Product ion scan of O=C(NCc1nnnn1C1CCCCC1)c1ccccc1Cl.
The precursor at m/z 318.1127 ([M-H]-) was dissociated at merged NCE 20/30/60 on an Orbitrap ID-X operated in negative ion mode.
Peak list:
strong (>30%): 123.0924 318.1122 [C15H17ClN5O-]
medium (5-30%): 41.0140 42.0093 236.0342 [C9H7ClN5O-]
weak (<5%): 178.0986
